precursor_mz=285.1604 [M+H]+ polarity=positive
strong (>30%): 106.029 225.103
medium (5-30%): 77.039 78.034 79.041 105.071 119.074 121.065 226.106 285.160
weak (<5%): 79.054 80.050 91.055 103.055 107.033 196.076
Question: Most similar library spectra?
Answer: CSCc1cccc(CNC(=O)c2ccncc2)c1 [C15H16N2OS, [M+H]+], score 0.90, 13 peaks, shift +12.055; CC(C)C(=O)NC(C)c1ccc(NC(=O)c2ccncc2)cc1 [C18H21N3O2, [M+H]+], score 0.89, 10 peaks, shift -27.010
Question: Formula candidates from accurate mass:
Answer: C11H26Cl2N4 (-1.2 ppm), C9H22ClFN6O (+1.3 ppm), C17H20N2O2 (+2.3 ppm); 23 CHNOPSFCl formulas within 10 ppm
Question: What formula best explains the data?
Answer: C17H20N2O2
Question: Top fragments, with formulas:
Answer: 225.103 C14H13N2O+, 196.076 C13H10NO+, 121.065 C8H9O+, 119.074 C8H9N+, 106.029 C6H4NO+, 105.071 C8H9+, 78.034 C5H4N+, 77.039 C6H5+
Question: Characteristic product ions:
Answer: 91.055 = benzyl/tropylium; 77.039 = phenyl
Question: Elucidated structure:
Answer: CC(C)OCc1cccc(CNC(=O)c2ccncc2)c1
Question: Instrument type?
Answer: Bruker timsTOF Pro 2
Question: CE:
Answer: 20/40/60 eV combined
Question: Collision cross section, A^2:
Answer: 167.5
